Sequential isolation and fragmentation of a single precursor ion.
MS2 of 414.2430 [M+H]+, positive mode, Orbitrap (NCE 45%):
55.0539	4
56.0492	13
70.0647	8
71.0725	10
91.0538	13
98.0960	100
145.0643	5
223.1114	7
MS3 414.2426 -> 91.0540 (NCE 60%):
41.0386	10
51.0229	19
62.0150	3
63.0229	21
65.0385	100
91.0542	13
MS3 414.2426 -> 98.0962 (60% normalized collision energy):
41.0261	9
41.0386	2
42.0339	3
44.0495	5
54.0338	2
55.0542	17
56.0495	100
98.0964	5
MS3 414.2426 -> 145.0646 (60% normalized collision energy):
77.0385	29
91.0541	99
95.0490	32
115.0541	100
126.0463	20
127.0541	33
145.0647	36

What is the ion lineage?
C28H32NO2+ -(C21H25NO2)-> C7H7+
C28H32NO2+ -(C22H20O2)-> C6H12N+
C28H32NO2+ -(C18H23NO)-> C10H9O+
Molecular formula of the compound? C28H31NO2
State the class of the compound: Phenylnaphthalenes
Give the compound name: Lasofoxifene
Resolved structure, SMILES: Oc1ccc2c(c1)CCC(c1ccccc1)C2c1ccc(OCCN2CCCC2)cc1
